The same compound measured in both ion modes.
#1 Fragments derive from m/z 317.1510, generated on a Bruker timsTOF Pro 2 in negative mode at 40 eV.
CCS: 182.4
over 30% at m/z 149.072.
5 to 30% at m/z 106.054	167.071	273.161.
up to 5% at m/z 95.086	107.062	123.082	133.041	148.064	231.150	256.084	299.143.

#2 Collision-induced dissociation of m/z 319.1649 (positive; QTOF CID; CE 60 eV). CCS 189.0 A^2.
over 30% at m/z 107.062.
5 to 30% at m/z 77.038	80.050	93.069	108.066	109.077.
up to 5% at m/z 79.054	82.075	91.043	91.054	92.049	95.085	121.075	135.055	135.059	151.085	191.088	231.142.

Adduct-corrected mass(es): 318.1583 from 317.1510 as [M-H]-; 318.1576 from 319.1649 as [M+H]+.
FORMULA: C17H22N2O4
FRAGMENTS: from the [M+H]+ precursor, 109.077 C6H9N2+, 107.062 C6H7N2+, 93.069 C7H9+, 92.049 C6H6N+, 77.038 C6H5+
SMILES: CC(=O)Nc1ccc(NC(=O)CC2(C(=O)O)CCCCC2)cc1
